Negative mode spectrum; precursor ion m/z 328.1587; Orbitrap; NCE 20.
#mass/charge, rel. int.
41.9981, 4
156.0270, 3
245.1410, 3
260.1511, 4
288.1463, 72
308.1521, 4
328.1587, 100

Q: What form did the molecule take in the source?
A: [M-H]-
Q: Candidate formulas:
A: C14H21F2N5O2 (-1.1 ppm), C17H20FN5O (+2.4 ppm), C10H28N5O3PS (+2.8 ppm), C16H25ClFN3O (-3.2 ppm), C17H28FNS2 (+3.8 ppm); 17 CHNOPSFCl formulas within 5 ppm
Q: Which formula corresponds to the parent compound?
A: C14H21F2N5O2
Q: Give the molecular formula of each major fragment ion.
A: 288.1463 C14H18N5O2-, 260.1511 C13H18N5O-, 41.9981 CNO-
Q: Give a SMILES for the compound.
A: C(C)(C)Cn1ncc(NC(=O)N2CCNC(=O)C2C)c1C(F)F
